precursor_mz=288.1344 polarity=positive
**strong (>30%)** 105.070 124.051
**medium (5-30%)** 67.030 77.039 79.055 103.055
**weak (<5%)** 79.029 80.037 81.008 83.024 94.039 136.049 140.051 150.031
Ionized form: [M+H]+. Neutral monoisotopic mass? 287.1270. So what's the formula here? C15H17N3O3. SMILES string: COC(=O)c1cc(NC(=O)Cc2ccccc2C)n(C)n1. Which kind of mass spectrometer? Bruker timsTOF Pro 2. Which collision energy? 60 eV. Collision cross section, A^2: 249.0.
